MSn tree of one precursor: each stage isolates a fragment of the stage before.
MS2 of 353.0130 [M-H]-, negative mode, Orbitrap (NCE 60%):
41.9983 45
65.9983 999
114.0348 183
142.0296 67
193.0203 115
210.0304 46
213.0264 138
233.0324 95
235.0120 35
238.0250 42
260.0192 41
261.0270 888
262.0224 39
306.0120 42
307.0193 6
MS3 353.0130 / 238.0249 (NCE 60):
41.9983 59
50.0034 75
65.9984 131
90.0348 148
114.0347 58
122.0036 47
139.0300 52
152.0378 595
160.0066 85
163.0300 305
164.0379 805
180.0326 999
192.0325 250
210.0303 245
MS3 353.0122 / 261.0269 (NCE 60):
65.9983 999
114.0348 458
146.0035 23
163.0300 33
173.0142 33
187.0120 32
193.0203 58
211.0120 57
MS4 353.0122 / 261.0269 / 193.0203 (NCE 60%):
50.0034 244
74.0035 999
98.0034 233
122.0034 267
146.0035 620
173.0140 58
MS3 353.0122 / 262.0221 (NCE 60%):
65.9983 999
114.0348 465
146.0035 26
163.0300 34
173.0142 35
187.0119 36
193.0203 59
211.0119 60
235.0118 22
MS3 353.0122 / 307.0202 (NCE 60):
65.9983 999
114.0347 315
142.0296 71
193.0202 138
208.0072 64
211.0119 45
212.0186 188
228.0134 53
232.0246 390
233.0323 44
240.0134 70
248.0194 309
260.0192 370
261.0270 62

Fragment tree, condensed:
C13H4F3N4O5-, minus CF3NO2 gives C12H4N3O3-
C13H4F3N4O5-, minus N2O4 gives C13H4F3N2O-
C13H4F3N4O5-, minus CHNO4 gives C12H3F3N3O-
C13H4F3N4O5-, minus NO2 gives C13H4F3N3O3-
1. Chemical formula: C13H5F3N4O5
2. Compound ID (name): SynuClean-D
3. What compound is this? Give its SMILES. N#Cc1c(C(F)(F)F)c([N+](=O)[O-])c(-c2cccc([N+](=O)[O-])c2)[nH]c1=O
